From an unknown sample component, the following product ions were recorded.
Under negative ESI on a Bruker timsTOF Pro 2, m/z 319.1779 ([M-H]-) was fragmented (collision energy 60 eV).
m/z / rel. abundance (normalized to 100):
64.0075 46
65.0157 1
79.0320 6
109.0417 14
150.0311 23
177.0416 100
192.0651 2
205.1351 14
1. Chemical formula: C16H24N4O3
2. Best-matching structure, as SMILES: Cn1c(NCC2CCOC2C(C)(C)C)c(C#N)c(=O)n(C)c1=O
